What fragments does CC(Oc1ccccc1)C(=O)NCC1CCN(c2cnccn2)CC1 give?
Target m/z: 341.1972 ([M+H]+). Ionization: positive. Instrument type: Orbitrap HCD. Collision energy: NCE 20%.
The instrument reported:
176.1180:9[C10H14N3+] 341.1965:100[C19H25N4O2+]
